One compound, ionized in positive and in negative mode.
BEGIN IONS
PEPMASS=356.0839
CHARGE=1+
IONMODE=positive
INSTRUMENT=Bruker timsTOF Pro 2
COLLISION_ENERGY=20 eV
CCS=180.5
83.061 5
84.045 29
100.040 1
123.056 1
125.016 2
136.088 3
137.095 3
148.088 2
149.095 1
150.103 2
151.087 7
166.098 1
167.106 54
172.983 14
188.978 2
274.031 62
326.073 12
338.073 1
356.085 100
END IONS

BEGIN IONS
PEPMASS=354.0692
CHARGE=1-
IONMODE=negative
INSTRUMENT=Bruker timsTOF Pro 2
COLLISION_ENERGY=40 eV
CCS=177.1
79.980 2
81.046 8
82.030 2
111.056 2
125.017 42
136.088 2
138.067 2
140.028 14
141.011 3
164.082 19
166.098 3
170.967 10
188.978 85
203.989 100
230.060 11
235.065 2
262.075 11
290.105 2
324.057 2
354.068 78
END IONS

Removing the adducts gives 355.0766 from 356.0839 as [M+H]+, 355.0765 from 354.0692 as [M-H]-.
What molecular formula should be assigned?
C15H18ClN3O3S
What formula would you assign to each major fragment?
from the [M+H]+ precursor, 326.073 C14H17ClN3O2S+, 274.031 C11H13ClNO3S+, 172.983 C7H6ClOS+, 151.087 C8H11N2O+, 84.045 C4H6NO+
Give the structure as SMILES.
c1nn(C)cc1C1OCCC1NS(=O)(=O)c1cc(Cl)ccc1C
